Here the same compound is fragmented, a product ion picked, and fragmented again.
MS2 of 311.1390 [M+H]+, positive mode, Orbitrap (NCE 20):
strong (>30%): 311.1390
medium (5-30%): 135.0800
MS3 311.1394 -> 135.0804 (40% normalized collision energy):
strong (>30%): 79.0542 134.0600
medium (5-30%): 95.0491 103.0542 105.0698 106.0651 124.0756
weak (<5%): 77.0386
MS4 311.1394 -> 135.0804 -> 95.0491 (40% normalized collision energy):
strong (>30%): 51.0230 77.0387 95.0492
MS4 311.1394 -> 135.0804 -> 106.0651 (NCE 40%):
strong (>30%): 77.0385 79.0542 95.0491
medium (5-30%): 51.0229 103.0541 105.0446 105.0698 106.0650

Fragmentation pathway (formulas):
C18H19N2O3+ -(C9H8N2O2)-> C9H11O+ -(C3H4)-> C6H7O+
formula	C18H18N2O3
smiles	COc1ccc(CCNC(=O)c2cc3nc(C)ccc3o2)cc1
